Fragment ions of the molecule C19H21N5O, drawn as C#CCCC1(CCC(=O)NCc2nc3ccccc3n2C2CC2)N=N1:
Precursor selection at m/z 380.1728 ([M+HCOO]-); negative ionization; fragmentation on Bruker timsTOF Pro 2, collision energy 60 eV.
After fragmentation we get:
x: [117.0450, 130.0525, 131.0609, 146.0728, 146.0962, 157.0765, 167.0604]
int: [1.00, 0.41, 0.04, 0.46, 0.08, 0.06, 0.05]
ann: ["C7H5N2-", null, "C8H7N2-", "C8H8N3-", null, "C10H9N2-", "C11H7N2-"]
